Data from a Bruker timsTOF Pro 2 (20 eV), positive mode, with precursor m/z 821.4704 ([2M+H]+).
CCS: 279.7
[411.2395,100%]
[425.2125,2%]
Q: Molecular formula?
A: C23H30N4O3
Q: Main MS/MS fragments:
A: 411.2395 C23H31N4O3+
